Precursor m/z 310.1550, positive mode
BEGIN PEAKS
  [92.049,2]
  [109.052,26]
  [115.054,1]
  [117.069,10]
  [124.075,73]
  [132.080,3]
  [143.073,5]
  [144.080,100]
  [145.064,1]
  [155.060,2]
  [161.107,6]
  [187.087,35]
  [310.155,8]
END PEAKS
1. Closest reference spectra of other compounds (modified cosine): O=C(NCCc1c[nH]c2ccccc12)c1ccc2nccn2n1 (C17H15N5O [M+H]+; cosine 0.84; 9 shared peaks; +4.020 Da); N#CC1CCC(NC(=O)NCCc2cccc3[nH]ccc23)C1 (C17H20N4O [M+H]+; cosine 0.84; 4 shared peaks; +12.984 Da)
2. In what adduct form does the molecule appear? [M+H]+
3. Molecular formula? C18H19N3O2
4. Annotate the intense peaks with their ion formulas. 187.087 C11H11N2O+, 144.080 C10H10N+, 124.075 C7H10NO+
5. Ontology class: Benzenoids / Benzene and substituted derivatives
6. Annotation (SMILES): COc1ccccc1NC(=O)NCCc1c[nH]c2ccccc12
7. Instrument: Orbitrap ID-X
8. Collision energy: NCE 15/20/60 merged
